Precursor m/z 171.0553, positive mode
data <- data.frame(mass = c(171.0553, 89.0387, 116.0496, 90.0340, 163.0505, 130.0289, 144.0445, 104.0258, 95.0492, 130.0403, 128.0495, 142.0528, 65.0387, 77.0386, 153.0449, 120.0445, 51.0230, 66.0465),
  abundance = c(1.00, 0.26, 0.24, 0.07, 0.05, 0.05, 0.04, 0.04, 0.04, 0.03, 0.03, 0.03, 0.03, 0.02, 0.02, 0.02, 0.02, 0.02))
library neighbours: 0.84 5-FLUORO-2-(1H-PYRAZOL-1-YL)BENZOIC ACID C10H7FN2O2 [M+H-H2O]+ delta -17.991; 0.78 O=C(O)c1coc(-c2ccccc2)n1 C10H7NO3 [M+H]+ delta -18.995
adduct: [M+H-H2O]+
neutral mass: 188.0586
formula: C10H8N2O2
fragments: 104.0258 C7H4O+; 95.0492 C6H7O+; 89.0387 C7H5+
diagnostic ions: 77.0386 = phenyl
groups: carboxylic acid; benzene ring; pyrazole
smiles: O=C(O)c1ccccc1-n1cccn1
name: 2-(1H-pyrazol-1-yl)benzoic acid
instrument: Orbitrap ID-X
collision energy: stepped or merged NCE 20/45/60
